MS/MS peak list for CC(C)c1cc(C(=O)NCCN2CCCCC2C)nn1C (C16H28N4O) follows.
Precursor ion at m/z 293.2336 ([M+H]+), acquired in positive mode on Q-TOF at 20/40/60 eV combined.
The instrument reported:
   Ion m/z  intensity
=====================
  126.1288          4
  134.0724          6
  135.0799          8
  150.1037         68
  194.1300        100
  293.2342         92
